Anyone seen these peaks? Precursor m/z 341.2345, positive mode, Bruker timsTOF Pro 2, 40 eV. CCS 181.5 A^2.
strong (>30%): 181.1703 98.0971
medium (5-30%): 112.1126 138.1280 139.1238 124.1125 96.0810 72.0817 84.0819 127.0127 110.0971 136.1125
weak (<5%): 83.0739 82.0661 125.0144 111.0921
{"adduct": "[M+H]+", "formula": "C20H28N4O", "smiles": "CC1CN(Cc2nc3ccccc3c(=O)n2C)CCN(C2CCC2)C1"}
